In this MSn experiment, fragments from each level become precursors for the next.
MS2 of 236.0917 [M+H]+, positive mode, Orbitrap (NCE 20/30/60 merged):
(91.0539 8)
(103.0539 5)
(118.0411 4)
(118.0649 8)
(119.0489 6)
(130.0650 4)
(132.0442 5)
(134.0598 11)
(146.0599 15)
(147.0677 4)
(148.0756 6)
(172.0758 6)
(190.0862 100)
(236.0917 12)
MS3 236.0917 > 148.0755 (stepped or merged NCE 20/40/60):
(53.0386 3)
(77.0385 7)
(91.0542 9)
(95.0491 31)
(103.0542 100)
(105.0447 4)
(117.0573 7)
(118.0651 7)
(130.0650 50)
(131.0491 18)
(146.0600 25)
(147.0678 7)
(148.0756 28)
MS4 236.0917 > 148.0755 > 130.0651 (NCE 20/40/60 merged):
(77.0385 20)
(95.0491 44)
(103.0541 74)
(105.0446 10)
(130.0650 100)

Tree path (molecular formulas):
C12H14NO4+ -(C3H4O3)-> C9H10NO+ -(H2O)-> C9H8N+
- Which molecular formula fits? C12H13NO4
- What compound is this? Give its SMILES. CC(O)(CN1Cc2ccccc2C1=O)C(=O)O
